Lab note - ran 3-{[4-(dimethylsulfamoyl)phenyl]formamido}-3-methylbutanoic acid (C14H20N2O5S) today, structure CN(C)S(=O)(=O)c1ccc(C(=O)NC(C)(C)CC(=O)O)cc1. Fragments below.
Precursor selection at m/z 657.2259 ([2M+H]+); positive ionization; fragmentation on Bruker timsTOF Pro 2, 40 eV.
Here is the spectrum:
83.049 [138] | 212.038 [309] | 311.106 [999]
